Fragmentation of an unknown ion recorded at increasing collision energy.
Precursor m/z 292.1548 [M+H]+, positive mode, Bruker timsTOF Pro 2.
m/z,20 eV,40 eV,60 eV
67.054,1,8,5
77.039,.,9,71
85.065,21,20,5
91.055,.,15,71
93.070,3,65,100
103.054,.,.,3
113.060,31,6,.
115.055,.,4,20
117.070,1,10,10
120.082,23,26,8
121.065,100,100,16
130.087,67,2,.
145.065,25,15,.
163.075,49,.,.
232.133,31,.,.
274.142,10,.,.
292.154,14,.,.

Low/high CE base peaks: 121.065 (C8H9O+) / 93.070 (C7H9+).
Give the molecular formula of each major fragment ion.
274.142 C16H20NO3+, 232.133 C14H18NO2+, 163.075 C10H11O2+, 145.065 C10H9O+, 130.087 C6H12NO2+, 121.065 C8H9O+, 120.082 C8H10N+, 117.070 C9H9+
Which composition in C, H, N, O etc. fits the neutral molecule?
C16H21NO4
Proposed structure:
Cc1ccccc1C(CC(=O)O)NC(=O)C1CCOCC1
